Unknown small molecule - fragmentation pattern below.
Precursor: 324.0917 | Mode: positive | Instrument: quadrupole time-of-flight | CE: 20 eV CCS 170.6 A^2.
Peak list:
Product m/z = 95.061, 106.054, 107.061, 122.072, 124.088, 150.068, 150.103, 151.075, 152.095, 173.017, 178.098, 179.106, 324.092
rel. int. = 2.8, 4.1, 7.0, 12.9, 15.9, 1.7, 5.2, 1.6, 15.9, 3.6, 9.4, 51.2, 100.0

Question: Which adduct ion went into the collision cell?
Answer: [M+H]+
Question: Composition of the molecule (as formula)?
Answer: C15H15ClFN3O2
Question: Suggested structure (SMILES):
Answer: CC(Oc1ccc(F)cc1Cl)C(=O)N1CCc2[nH]ncc2C1
